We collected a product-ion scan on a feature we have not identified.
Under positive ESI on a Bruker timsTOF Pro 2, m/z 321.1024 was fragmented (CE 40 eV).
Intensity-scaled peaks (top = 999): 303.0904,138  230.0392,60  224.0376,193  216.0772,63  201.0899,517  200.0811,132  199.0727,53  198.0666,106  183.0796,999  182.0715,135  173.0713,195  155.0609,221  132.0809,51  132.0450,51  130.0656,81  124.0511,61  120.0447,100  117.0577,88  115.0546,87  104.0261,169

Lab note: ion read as [M+H]+, so M = 321.1024 - 1.0073 = 320.0951 Da.
Note: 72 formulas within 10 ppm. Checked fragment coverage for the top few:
C14H13F5N2O +1.0 ppm, 92%
C12H10F2N8O +1.7 ppm, 94%
C14H16N4O3S +2.5 ppm, 100%
C9H17ClN8OS +5.2 ppm, 95%
Preferred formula C14H16N4O3S -- +2.5 ppm, RDBE 9, strongest fragment support.
How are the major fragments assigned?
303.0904 C14H15N4O2S+, loss of water (H2O)
230.0392 C11H8N3OS+, loss of C3H9NO2
224.0376 C10H10NO3S+, loss of C4H7N3
200.0811 C11H10N3O+, loss of C3H7NO2S
198.0666 C11H8N3O+, loss of C3H9NO2S
182.0715 C11H8N3+, loss of C3H9NO3S
124.0511 C5H6N3O+, loss of C9H11NO2S
120.0447 C7H6NO+, loss of C7H11N3O2S
For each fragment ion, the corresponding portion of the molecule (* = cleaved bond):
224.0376 *C(=O)c1cccc(S(=O)(=O)NC2CC2)c1
200.0811 *c1cccc(C(=O)Nc2n[nH]cc2C)c1
198.0666 *c1cccc(C(=O)Nc2n[nH]cc2C)c1
124.0511 *C(=O)Nc1n[nH]cc1C
Spectrum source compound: C1CC1NS(=O)(=O)c1cccc(C(=O)Nc2n[nH]cc2C)c1, C14H16N4O3S.
